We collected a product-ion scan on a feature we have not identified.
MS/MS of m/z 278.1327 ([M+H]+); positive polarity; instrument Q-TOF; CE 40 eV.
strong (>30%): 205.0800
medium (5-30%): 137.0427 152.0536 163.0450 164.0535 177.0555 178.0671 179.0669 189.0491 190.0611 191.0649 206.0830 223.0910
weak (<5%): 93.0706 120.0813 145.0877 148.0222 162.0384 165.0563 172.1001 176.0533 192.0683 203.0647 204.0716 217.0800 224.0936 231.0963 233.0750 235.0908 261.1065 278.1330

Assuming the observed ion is [M+H]+, M is 278.1327 - 1.0073 = 277.1254 Da.
Taking C14H19N3OS from the 21 candidates at 10 ppm (+1.9 ppm error, RDBE 7).
Annotated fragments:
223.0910 C11H15N2OS+, loss of C3H5N
205.0800 C11H13N2S+, loss of C3H7NO
203.0647 C11H11N2S+, loss of C3H9NO
191.0649 C10H11N2S+, loss of morpholine (C4H9NO)
189.0491 C10H9N2S+, loss of C4H11NO
164.0535 C9H10NS+, loss of C5H10N2O
163.0450 C9H9NS+, loss of C5H11N2O
Cleaved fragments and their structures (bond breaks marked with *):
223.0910 *OCCN(*)c1nc2c(C)cc(C)cc2s1
164.0535 *c1nc2c(C)cc(C)cc2s1
163.0450 *c1nc2c(C)cc(C)cc2s1
Best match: N1(c2nc3c(C)cc(C)cc3s2)CCOC(CN)C1 [C14H19N3OS]
